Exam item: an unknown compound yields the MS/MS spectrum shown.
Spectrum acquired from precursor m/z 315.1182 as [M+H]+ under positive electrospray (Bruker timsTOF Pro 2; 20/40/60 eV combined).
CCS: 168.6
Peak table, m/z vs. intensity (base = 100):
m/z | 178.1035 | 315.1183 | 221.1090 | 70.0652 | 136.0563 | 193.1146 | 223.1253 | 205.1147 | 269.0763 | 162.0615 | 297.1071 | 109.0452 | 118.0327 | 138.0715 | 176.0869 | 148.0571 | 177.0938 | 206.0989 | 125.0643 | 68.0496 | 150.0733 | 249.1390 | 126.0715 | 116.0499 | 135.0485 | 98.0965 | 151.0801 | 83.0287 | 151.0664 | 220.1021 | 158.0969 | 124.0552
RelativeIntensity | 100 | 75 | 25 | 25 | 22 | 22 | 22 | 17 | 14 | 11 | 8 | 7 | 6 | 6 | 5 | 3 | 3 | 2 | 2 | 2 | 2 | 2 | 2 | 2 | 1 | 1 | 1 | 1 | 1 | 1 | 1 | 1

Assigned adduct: [M+H]+. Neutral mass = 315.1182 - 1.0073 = 314.1109 Da.
Mass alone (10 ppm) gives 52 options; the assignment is C14H19FN2O3S, error +2.8 ppm, RDBE 6.
Diagnostic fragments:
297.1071 C14H18FN2O2S+, loss of water (H2O)
269.0763 C12H14FN2O2S+, loss of C2H6O
223.1253 C12H19N2S+, loss of C2HFO3
221.1090 C12H14FN2O+, loss of C2H6O2S
205.1147 C12H14FN2+, loss of C2H6O3S
193.1146 C11H14FN2+, loss of C3H6O3S
178.1035 C11H13FN+, loss of C3H7NO3S
136.0563 C8H7FN+, loss of C6H13NO3S
70.0652 C4H8N+, loss of C10H12FNO3S
Parts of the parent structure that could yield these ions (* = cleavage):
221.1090 *NC1CCCN(c2cc(C)ccc2F)C1=O
136.0563 *CN(*)c1cc(C)ccc1F
The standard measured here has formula C14H19FN2O3S and structure CCS(=O)(=O)NC1CCCN(c2cc(C)ccc2F)C1=O.
